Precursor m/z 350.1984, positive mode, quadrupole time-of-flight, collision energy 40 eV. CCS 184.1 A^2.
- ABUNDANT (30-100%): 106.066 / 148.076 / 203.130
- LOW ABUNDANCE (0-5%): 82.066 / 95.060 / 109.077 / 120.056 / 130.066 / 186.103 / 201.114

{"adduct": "[M+H]+", "formula": "C20H23N5O", "smiles": "C1CN(Cc2ccccc2NC(C)=O)CCC1c1nnc2ccccn12"}
